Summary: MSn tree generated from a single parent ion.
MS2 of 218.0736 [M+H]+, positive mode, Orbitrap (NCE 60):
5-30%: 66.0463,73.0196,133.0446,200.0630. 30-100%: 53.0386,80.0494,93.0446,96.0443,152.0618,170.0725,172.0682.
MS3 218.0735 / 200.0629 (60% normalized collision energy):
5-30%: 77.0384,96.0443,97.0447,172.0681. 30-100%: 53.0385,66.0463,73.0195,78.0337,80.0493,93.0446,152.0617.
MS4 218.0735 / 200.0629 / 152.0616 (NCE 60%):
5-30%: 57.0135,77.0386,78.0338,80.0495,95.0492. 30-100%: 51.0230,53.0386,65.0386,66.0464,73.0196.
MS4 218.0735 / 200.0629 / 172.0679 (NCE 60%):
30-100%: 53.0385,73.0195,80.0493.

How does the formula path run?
C8H10F2N3O2+, minus H2O gives C8H8F2N3O+, minus CHFO gives C7H7FN3+
C8H10F2N3O2+, minus H2O gives C8H8F2N3O+, minus CO gives C7H8F2N3+
Q: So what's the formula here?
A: C8H9F2N3O2
Q: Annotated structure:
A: C(F)(F)c1nnc2n1CC(C(=O)O)CC2
Q: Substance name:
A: 3-(difluoromethyl)-5H,6H,7H,8H-[1,2,4]triazolo[4,3-a]pyridine-6-carboxylic acid
